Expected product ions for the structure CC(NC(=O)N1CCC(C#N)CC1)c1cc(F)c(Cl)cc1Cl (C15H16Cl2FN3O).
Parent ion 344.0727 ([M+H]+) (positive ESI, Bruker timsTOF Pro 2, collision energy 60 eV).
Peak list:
big peaks [above 30% of base peak]: [120.037 [C8H5F+], 135.000 [C8H4Cl+], 155.006 [C8H5ClF+], 156.014 [C8H6ClF+], 136.008, 99.023, 94.065 [C6H8N+]]
mid-size peaks [5-30%]: [119.030 [C8H4F+], 190.983 [C8H6Cl2F+]]
CCS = 178.2
